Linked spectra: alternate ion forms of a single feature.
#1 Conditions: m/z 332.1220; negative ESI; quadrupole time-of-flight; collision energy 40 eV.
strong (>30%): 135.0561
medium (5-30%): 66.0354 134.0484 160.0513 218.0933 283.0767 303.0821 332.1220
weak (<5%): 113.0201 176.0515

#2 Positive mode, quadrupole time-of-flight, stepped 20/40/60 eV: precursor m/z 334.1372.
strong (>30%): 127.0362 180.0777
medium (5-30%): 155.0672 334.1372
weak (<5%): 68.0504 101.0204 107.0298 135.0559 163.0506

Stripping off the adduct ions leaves 333.1293 from 332.1220 as [M-H]-; 333.1299 from 334.1372 as [M+H]+.
1. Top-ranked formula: C17H17F2N3O2
2. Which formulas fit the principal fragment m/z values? from the [M+H]+ precursor, 180.0777 C8H10N3O2+, 155.0672 C9H9F2+, 127.0362 C7H5F2+
3. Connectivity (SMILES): CCC(NC(=O)c1cc(=O)[nH]c(C2CC2)n1)c1cc(F)ccc1F
